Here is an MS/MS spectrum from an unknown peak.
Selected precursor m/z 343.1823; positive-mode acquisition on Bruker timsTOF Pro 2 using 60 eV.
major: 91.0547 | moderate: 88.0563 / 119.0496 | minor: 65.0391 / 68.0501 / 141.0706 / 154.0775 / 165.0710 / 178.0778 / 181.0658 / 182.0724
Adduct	[M+H]+
Formula	C20H23FN2O2
Smiles	c1(CN(C)C(=O)C2CC(F)CN2)ccccc1OCc1ccccc1
